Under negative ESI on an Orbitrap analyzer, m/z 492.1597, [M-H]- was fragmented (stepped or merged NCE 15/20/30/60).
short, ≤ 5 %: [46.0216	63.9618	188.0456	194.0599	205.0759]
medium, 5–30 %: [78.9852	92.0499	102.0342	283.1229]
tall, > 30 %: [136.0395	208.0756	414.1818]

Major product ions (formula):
283.1229 C20H15N2-; 102.0342 C7H4N-; 92.0499 C6H6N-; 78.9852 CH3O2S-
Composition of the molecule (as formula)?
C26H27N3O5S
Predicted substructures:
amide, aniline nitrogen, sulfonamide, benzene ring, morpholine
Can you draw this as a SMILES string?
CS(=O)(=O)N(Cc1ccccc1)c1ccccc1C(=O)Nc1ccccc1C(=O)N1CCOCC1
Name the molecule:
2-[benzyl(methylsulfonyl)amino]-N-[2-(4-morpholinylcarbonyl)phenyl]benzamide
